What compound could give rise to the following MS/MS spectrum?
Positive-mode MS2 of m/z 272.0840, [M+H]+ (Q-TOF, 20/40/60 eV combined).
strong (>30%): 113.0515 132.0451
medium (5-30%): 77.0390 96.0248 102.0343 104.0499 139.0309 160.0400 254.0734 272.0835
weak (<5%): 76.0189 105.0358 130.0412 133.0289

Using [M+H]+, the arithmetic 272.0840 - 1.0073 gives 271.0767 Da for M.
Only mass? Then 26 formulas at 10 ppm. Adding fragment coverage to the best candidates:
C11H11F2N3O3 -0.5 ppm, 100%
C7H10FN9S +1.2 ppm, 96%
C12H15FNO3P -2.3 ppm, 100%
C14H10FN3O2 +3.8 ppm, 100%
C7H7F2N9O +9.4 ppm, 100%
No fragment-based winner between C14H10FN3O2 and C11H11F2N3O3; C14H10FN3O2 is assigned (+3.8 ppm, RDBE 11).
Fragment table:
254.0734 C14H9FN3O+, loss of water (H2O)
160.0400 C9H6NO2+, loss of C5H5FN2
139.0309 C6H4FN2O+, loss of C8H7NO
113.0515 C5H6FN2+, loss of C9H5NO2
104.0499 C7H6N+, loss of C7H5FN2O2
96.0248 C5H3FN+, loss of C9H8N2O2
77.0390 C6H5+, loss of C8H6FN3O2; phenyl
Putative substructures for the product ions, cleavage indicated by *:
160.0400 *C(=O)Cc1noc2ccccc12
139.0309 *C(=O)Nc1ccc(F)cn1
113.0515 *Nc1ccc(F)cn1
96.0248 *c1ccc(F)cn1
Confirmed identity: 2-(1,2-benzoxazol-3-yl)-N-(5-fluoropyridin-2-yl)acetamide, C14H10FN3O2, c1(NC(=O)Cc2noc3ccccc23)ccc(F)cn1
